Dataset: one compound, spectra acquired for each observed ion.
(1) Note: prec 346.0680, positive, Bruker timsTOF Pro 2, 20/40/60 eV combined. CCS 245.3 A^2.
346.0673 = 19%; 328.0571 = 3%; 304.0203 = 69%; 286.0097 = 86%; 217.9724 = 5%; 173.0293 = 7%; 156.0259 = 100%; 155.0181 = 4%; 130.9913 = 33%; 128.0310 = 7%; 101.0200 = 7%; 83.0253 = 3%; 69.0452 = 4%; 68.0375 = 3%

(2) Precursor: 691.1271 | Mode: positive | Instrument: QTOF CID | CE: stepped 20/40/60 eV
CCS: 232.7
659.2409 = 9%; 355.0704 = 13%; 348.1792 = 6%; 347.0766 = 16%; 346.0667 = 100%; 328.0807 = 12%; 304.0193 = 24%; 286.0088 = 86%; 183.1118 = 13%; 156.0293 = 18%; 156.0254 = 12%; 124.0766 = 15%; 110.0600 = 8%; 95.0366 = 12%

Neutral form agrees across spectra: 345.0607 from 346.0680 as [M+H]+, 345.0599 from 691.1271 as [2M+H]+.
formula: C13H13F2N3O4S
fragments: from the [M+H]+ precursor, 304.0203 C10H8F2N3O4S+, 286.0097 C10H6F2N3O3S+, 156.0259 C7H4F2NO+, 130.9913 C3H3N2O2S+, 128.0310 C6H4F2N+
smiles: Fc1cc(NS(=O)(=O)c2cnn(C(C)C)c2)cc(F)c1C(=O)O
name: 2,6-difluoro-4-[1-(propan-2-yl)-1H-pyrazole-4-sulfonamido]benzoic acid
